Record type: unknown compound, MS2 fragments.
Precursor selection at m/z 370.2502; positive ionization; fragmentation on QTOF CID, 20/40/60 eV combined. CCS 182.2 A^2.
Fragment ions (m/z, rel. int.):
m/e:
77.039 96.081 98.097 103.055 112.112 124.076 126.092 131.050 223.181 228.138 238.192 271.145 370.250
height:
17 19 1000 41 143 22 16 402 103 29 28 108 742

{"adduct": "[M+H]+", "formula": "C22H31N3O2", "smiles": "N1(CC2CCN(C(=O)NCc3coc4ccccc34)CC2)CCCCCC1", "name": "4-[(azepan-1-yl)methyl]-N-[(1-benzofuran-3-yl)methyl]piperidine-1-carboxamide"}
